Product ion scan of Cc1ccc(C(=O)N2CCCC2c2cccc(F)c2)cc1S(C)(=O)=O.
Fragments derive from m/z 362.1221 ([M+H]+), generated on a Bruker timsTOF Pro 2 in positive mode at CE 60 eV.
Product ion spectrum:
- 77.0394:13
- 90.0470:18
- 91.0546:14 "C7H7+"
- 94.0421:13
- 109.0457:100 "C7H6F+"
- 118.0422:25
- 121.0657:12
- 122.0370:18
- 134.0536:17 "C9H7F+"
- 137.0065:11
- 154.0091:10
- 197.0283:66 "C9H9O3S+"
CCS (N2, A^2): 178.4
